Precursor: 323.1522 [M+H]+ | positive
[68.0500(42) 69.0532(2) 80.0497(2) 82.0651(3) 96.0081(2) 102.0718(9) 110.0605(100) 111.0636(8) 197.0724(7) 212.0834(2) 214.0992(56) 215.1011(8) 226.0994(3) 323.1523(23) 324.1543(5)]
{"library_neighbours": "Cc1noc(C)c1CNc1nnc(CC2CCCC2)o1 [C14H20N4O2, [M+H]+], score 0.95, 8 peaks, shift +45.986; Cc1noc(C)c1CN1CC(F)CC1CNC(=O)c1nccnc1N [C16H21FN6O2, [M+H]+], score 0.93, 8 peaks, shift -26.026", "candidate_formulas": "C14H26O6S (-0.3 ppm), C15H19FN4O3 (+2.5 ppm), C15H28ClO3P (-4.8 ppm), C18H18N4O2 (+6.0 ppm), C13H19ClN8 (+8.7 ppm); 37 CHNOPSFCl formulas within 10 ppm", "formula": "C15H19FN4O3", "fragments": "226.0994 C10H13FN3O2+, 214.0992 C9H13FN3O2+, 197.0724 C9H10FN2O2+, 110.0605 C6H8NO+, 102.0718 C5H9FN+, 68.0500 C4H6N+", "smiles": "Cc1noc(C)c1CN1CC(F)CC1CNC(=O)c1ccon1", "instrument": "Bruker timsTOF Pro 2", "collision_energy": "20/40/60 eV combined", "ccs": "169.9"}
